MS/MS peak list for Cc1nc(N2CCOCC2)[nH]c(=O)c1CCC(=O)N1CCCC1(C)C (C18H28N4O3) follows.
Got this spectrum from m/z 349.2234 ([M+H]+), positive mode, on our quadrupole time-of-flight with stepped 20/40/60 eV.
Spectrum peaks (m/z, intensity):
#m/z (Th)	Abundance	label
96.045	55	C5H6NO+
100.113	37	C6H14N+
164.083	32	C8H10N3O+
178.098	29	C9H12N3O+
208.109	1000	C10H14N3O2+
222.125	48	C11H16N3O2+
250.120	811	C12H16N3O3+
349.225	206	C18H29N4O3+
